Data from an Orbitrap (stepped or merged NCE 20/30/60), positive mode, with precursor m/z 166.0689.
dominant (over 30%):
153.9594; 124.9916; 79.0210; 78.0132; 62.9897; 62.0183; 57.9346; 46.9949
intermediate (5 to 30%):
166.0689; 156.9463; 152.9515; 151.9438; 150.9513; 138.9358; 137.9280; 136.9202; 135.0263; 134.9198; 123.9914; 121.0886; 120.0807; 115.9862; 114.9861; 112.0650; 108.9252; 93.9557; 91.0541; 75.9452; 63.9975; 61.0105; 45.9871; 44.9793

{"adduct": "[M+H-H2O]+", "neutral_mass": "183.0718", "precursor_ion": "C9H12NS+", "fragments": "135.0263 C8H7S+", "neutral_losses": "CH5N (methylamine) to 135.0263", "formula": "C9H13NOS", "rdbe": "4", "groups": "secondary amine; thiophene", "smiles": "CNCC1OCCc2ccsc21", "name": "Ulotaront"}
